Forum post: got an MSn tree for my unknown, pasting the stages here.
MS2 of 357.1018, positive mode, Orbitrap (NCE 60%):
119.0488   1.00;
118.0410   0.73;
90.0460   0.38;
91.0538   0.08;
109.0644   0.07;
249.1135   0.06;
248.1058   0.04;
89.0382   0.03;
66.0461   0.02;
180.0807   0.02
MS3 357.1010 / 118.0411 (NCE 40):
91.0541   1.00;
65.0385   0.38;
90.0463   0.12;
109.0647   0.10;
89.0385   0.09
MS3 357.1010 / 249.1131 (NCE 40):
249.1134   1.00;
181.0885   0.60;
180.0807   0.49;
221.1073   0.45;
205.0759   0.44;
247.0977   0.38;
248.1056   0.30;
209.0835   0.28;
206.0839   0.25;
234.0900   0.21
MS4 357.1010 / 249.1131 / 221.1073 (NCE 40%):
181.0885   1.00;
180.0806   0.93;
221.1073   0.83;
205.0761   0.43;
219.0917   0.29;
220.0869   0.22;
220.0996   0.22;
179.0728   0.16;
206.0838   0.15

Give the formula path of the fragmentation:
C17H17N4O3S+, minus C9H11N4O2S gives C8H6O+
C17H17N4O3S+, minus C2H4O3S gives C15H13N4+, minus N2 gives C15H13N2+
ADDUCT: [M+H]+
FORMULA: C17H16N4O3S
SMILES: n1cnc(-c2cccc(NC(=O)c3ccc(CS(C)(=O)=O)cc3)c2)[nH]1
